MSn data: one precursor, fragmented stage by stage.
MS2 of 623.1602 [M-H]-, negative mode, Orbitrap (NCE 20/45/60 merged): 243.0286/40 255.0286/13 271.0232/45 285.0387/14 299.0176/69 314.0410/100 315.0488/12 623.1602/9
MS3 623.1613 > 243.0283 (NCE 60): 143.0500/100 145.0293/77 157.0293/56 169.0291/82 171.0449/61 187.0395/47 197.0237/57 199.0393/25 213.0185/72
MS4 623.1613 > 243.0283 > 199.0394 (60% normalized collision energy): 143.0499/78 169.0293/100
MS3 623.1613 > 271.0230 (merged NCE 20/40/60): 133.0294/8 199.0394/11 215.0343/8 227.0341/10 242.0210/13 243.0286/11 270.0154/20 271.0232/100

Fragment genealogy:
C28H31O16- -(C14H24O10)-> C14H7O6-
Composition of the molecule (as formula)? C28H32O16
Based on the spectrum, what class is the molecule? Flavonoids / Flavonoid glycosides
What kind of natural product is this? Shikimates and Phenylpropanoids > Flavonoids > Flavonols
What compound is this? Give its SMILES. COc1cc(-c2oc3cc(O)cc(O)c3c(=O)c2OC2OC(CO)C(O)C(O)C2OC2OC(C)C(O)C(O)C2O)ccc1O
Give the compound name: Isorhamnetin 3-neohesperidoside
